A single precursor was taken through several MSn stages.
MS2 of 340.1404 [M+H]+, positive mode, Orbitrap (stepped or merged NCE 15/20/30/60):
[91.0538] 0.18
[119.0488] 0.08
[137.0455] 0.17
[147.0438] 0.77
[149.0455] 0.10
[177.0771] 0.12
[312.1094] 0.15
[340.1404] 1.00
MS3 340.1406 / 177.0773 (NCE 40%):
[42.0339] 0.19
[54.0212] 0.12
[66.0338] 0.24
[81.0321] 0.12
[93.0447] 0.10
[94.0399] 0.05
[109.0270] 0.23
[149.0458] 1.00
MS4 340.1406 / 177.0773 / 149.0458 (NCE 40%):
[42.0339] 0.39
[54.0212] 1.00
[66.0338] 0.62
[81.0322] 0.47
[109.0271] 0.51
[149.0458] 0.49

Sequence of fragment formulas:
C17H18N5O3+, minus C9H9NO2 gives C8H9N4O+, minus C2H4 gives C6H5N4O+
{"formula": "C17H17N5O3", "smiles": "CCOc1nccn2c(CNC(=O)c3ccc(C(C)=O)cc3)nnc12"}
